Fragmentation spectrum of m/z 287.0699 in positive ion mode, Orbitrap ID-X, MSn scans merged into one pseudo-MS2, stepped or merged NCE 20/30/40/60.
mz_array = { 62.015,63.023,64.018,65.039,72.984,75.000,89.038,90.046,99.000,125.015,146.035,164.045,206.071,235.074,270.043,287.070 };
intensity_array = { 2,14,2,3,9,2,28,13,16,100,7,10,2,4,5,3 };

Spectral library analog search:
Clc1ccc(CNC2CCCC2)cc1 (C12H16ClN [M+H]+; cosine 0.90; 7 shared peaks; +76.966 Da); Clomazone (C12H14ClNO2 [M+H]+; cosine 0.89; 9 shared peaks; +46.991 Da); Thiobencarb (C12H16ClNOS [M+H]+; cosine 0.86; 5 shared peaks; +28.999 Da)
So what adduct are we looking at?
[M+H]+
Predicted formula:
C14H11ClN4O
Structural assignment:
O=C(NCc1cccc(Cl)c1)c1cc2ncccn2n1
